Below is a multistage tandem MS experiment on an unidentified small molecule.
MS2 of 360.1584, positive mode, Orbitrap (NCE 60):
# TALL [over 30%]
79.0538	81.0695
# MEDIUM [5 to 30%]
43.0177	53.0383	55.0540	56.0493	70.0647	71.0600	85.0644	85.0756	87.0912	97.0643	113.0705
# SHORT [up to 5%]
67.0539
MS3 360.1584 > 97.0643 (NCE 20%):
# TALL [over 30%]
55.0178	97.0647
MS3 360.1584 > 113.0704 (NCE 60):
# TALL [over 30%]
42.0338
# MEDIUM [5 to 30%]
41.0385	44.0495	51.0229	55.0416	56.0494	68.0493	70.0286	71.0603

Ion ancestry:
C15H26N3O5S+ -(C9H17N3O4S)-> C6H9O+
C15H26N3O5S+ -(C10H17NO4S)-> C5H9N2O+
Precursor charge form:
[M+H]+
Deduce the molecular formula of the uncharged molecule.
C15H25N3O5S
Suggested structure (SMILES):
C1CCC(CS(=O)(=O)N2CCN(C(=O)C(=O)NC3CC3)CC2)OC1
